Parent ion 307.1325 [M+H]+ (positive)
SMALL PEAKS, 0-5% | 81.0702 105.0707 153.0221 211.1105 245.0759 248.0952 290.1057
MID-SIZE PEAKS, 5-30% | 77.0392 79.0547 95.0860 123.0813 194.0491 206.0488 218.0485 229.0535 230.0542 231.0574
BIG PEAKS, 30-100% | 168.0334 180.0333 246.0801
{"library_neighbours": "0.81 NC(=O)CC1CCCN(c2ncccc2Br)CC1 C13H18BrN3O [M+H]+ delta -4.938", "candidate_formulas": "C15H19ClN4O (+1.6 ppm), C13H15FN6O2 (+3.8 ppm), C10H19FN6O2S (-7.2 ppm), C8H13F3N10 (-8.0 ppm); 42 CHNOPSFCl formulas within 10 ppm", "formula": "C15H19ClN4O", "fragments": "246.0801 C13H13ClN3+; 218.0485 C11H9ClN3+; 206.0488 C10H9ClN3+; 194.0491 C9H9ClN3+; 180.0333 C8H7ClN3+; 168.0334 C7H7ClN3+; 95.0860 C7H11+; 79.0547 C6H7+", "groups": "amide; nitrile; pyridine; aryl chloride", "smiles": "Cc1c(Cl)cnc(N2CCCC(CC(N)=O)CC2)c1C#N", "instrument": "Bruker timsTOF Pro 2", "collision_energy": "40 eV", "ccs": "168.0"}
